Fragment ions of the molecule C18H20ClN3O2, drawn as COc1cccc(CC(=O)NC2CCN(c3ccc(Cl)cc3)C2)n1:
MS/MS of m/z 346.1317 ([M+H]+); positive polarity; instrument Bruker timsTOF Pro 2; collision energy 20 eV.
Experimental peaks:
• 122.061|5
• 150.055|100
• 180.058|4
• 197.084|20
• 346.132|32
CCS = 184.9
